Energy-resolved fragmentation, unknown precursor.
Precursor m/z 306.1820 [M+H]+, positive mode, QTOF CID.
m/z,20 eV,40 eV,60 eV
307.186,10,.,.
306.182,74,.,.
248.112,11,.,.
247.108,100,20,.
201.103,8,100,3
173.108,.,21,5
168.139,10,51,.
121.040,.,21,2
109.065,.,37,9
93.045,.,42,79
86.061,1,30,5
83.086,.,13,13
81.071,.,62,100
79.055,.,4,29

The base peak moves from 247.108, C13H15N2O3+, at the lowest energy to 81.071, C6H9+, at the highest.
1. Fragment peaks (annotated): 247.108 C13H15N2O3+, 201.103 C12H13N2O+, 173.108 C11H13N2+, 168.139 C10H18NO+, 121.040 C6H5N2O+, 109.065 C7H9O+, 93.045 C5H5N2+, 86.061 C4H8NO+
2. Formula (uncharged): C16H23N3O3
3. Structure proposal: CC(C)NC(=O)C1CCCC(Nc2cccc(C(=O)O)n2)C1
